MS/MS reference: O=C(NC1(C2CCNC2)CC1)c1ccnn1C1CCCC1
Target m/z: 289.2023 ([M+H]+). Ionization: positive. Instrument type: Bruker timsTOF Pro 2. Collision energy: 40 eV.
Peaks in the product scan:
95.024=100 98.097=3 108.081=5 110.097=25 163.087=15
Collision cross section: 175.9
